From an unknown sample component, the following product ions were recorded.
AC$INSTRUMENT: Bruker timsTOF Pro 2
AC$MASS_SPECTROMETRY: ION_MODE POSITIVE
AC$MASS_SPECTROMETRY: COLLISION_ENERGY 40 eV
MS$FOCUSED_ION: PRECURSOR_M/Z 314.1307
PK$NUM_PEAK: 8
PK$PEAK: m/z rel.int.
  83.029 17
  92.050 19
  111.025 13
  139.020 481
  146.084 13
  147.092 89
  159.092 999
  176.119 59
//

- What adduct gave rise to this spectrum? [M+H]+
- Composition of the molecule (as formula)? C17H16FN3O2
- Resolved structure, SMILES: Cc1cccn2cc(CCNC(=O)c3ccc(O)cc3F)nc12
